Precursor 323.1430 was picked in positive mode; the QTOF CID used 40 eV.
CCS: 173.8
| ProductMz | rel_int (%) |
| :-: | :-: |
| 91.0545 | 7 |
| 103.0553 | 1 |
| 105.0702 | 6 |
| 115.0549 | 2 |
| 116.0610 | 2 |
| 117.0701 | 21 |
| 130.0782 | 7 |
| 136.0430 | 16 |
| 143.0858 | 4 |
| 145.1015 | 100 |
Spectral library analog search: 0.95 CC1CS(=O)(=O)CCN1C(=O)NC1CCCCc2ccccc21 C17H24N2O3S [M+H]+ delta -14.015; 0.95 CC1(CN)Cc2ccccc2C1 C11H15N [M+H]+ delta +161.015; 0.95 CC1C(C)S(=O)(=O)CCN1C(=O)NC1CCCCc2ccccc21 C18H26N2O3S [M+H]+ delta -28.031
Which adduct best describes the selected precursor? [M+H]+
Molecular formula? C16H22N2O3S
Which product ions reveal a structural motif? 91.0545 = benzyl/tropylium
Give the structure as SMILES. O=C(NC1CCS(=O)(=O)C1)NC1CCCCc2ccccc21
